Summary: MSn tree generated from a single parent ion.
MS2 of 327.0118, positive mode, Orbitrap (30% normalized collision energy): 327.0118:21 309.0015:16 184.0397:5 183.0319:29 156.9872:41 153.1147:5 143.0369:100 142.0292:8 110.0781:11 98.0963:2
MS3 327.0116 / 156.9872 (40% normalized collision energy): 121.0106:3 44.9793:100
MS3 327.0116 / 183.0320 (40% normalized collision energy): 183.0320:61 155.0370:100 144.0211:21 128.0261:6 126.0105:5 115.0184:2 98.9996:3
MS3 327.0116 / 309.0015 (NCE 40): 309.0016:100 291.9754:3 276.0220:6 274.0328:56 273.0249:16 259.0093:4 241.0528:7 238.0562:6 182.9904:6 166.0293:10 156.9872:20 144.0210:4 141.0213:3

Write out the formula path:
C14H13Cl2N2OS+, minus C7H7ClN2O gives C7H6ClS+
C14H13Cl2N2OS+, minus C6H5ClS gives C8H8ClN2O+
C14H13Cl2N2OS+, minus H2O gives C14H11Cl2N2S+
{"adduct": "[M+H]+", "formula": "C14H12Cl2N2OS", "smiles": "Cc1nc(NC(=O)CSc2ccc(Cl)cc2)ccc1Cl"}
